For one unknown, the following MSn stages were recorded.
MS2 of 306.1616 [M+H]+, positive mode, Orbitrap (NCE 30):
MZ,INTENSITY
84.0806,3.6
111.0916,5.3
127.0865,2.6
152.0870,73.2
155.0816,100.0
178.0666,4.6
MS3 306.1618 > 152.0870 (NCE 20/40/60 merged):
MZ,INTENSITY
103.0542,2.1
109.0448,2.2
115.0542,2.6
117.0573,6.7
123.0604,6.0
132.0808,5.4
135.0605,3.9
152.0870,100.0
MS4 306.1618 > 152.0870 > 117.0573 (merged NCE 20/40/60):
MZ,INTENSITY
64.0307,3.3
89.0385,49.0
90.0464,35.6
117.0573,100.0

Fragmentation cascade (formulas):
C16H21FN3O2+ -(C7H10N2O2)-> C9H11FN+ -(CH4F)-> C8H7N+
Q: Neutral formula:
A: C16H20FN3O2
Q: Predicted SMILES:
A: C1Cc2c(F)cccc2CN1C(=O)NC1CCCCNC1=O
